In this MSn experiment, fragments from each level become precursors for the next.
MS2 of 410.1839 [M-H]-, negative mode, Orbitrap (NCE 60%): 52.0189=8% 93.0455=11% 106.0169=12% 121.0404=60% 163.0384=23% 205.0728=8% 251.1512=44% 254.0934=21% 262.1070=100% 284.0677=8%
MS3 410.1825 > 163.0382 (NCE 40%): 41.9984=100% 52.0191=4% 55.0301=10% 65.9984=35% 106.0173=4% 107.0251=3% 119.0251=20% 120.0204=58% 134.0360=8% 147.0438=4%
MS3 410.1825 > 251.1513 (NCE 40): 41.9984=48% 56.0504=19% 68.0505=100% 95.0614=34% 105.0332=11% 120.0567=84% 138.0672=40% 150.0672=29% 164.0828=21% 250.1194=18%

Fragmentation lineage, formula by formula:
C21H24N5O4- -(C14H19N2O2)-> C7H5N3O2-
Q: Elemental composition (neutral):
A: C21H25N5O4
Q: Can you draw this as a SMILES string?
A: Cc1ccc(-n2c(=O)[nH]c3c(C(=O)NCCN4CCOCC4)cn(C)c3c2=O)cc1
